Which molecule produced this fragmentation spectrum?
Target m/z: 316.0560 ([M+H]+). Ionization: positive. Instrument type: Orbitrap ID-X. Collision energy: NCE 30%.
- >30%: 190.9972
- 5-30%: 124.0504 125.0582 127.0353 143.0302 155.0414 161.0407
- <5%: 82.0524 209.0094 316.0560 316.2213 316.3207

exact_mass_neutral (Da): 315.0489
Precursor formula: C12H12F2N3O3S+
Note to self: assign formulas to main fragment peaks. 190.9972 C7H5F2O2S+; 127.0353 C7H5F2+; 125.0582 C5H7N3O+; 124.0504 C5H6N3O+
m/z 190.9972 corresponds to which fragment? C7H5F2O2S+
Lost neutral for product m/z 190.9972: C5H7N3O
Formula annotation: C12H11F2N3O3S
Total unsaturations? 8
Which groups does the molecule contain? sulfonamide, benzene ring, aryl fluoride
Give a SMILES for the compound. Cc1cc(F)c(S(=O)(=O)Nc2nnc(C3CC3)o2)cc1F
